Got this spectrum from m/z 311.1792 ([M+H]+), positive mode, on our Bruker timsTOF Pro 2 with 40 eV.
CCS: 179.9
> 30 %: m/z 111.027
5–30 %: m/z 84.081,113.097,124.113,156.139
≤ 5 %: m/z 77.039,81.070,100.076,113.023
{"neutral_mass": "310.1715", "fragments": "156.139 C9H18NO+; 124.113 C8H14N+; 111.027 C6H7S+", "formula": "C16H26N2O2S", "groups": "amide; methoxy; tertiary amine; piperidine; thiophene", "smiles": "COC1CCN(CC(=O)NCc2sccc2C)CC1(C)C"}
